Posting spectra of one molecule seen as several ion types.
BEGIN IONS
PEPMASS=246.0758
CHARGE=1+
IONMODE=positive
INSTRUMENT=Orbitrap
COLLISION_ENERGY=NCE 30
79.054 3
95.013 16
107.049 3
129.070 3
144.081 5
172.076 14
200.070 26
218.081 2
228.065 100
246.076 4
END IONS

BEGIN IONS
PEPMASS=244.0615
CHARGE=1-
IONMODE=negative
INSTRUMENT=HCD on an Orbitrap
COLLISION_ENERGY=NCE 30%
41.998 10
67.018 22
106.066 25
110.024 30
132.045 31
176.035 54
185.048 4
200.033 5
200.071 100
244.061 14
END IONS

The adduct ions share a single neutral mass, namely 245.0685 from 246.0758 as [M+H]+, 245.0688 from 244.0615 as [M-H]-.
1. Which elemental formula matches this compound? C13H11NO4
2. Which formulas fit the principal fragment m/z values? from the [M-H]- precursor, 200.071 C12H10NO2-; 176.035 C9H6NO3-; 132.045 C8H6NO-; 110.024 C5H4NO2-; 106.066 C7H8N-
3. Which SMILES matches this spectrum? Cc1ccc(C(=O)O)cc1NC(=O)c1ccco1
